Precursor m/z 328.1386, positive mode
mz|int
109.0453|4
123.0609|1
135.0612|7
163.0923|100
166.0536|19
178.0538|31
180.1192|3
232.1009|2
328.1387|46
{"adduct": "[M+H]+", "neutral_mass": "327.1304", "formula": "C16H22FNO3S", "fragments": "178.0538 C6H12NO3S+, 166.0536 C5H12NO3S+, 163.0923 C11H12F+, 135.0612 C9H8F+, 109.0453 C7H6F+", "diagnostic_ions": "109.0453 = fluorobenzyl", "groups": "amide, sulfone, benzene ring, pyrrolidine, aryl fluoride", "smiles": "CCCS(=O)(=O)CC(=O)N1CC(C)CC1c1ccccc1F", "instrument": "Bruker timsTOF Pro 2", "collision_energy": "20 eV", "ccs": "172.9"}
